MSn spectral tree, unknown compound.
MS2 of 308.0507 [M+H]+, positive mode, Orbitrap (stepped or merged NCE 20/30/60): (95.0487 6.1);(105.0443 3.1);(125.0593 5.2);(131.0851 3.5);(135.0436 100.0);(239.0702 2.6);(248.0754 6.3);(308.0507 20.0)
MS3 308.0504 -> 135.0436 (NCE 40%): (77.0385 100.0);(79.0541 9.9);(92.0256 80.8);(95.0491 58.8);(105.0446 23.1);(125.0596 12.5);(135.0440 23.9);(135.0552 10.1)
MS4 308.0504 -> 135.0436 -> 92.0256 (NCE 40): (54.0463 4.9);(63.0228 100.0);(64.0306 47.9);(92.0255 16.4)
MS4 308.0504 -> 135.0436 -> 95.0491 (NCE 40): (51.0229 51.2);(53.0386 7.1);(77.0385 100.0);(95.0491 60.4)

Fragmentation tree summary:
C15H15ClNO2S+ -(C7H8ClNS)-> C8H7O2+ -(C2H3O)-> C6H4O+
C15H15ClNO2S+ -(C7H8ClNS)-> C8H7O2+ -(C2O)-> C6H7O+
Molecular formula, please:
C15H14ClNO2S
Output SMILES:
COc1ccc(C(=O)N2CCc3sc(Cl)cc3C2)cc1
